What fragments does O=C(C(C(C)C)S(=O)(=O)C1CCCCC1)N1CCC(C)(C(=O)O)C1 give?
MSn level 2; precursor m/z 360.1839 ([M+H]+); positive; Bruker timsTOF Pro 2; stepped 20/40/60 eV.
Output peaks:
69.0335/0.101 <C4H5O+>
83.0857/0.036 <C6H11+>
84.0809/0.412 <C5H10N+>
112.0759/0.237 <C6H10NO+>
128.0709/0.042 <C6H10NO2+>
130.0867/0.569 <C6H12NO2+>
136.1129/0.028 <C9H14N+>
150.1283/0.026 <C10H16N+>
152.1069/0.097 <C9H14NO+>
156.0658/0.035 <C7H10NO3+>
168.1383/0.088 <C10H18NO+>
176.0380/0.061 <C6H10NO3S+>
196.1337/0.768 <C11H18NO2+>
198.1130/1.000 <C10H16NO3+>
213.1361/0.250 <C11H19NO3+>
214.1440/0.786 <C11H20NO3+>
260.0950/0.063 <C11H18NO4S+>
278.1064/0.134 <C11H20NO5S+>
314.1790/0.074 <C16H28NO3S+>
360.1848/0.879 <C17H30NO5S+>
